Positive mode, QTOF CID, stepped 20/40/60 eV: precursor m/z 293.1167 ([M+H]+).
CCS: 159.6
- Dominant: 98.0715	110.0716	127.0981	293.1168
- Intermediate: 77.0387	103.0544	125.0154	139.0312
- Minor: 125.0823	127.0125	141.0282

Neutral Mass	292.1091
Precursor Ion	C14H18ClN4O+
Fragments	139.0312 C8H8Cl+, 127.0981 C5H11N4+, 110.0716 C5H8N3+, 103.0544 C8H7+, 98.0715 C4H8N3+
Diagnostic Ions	125.0154 = chlorobenzyl; 77.0387 = phenyl
Formula	C14H17ClN4O
Rdbe	8
Groups	amide, benzene ring, aryl chloride
Smiles	Cc1nnc(CNC(=O)CCc2cccc(Cl)c2)n1C
